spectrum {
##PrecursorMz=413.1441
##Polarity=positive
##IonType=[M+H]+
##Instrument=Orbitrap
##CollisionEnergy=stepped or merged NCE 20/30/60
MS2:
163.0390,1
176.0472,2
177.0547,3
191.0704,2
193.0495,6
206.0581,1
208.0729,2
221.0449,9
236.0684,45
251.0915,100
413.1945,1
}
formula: C19H24O10
smiles: COc1cc(C)c2c(OC)c(C)c(=O)oc2c1OC1OC(CO)C(O)C(O)C1O
